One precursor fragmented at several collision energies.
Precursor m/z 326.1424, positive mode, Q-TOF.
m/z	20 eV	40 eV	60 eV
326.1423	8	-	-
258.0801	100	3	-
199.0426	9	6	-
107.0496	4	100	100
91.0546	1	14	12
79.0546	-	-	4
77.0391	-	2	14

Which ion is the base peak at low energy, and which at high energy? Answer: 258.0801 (C11H16NO4S+) and 107.0496 (C7H7O+), respectively.
- Identify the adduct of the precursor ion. [M+H]+
- Top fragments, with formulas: 258.0801 C11H16NO4S+, 107.0496 C7H7O+, 91.0546 C7H7+, 77.0391 C6H5+
- Which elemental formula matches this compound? C16H23NO4S
- Top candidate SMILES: O=S(=O)(CCO)c1ccc(CNC2COC3(CCC3)C2)cc1
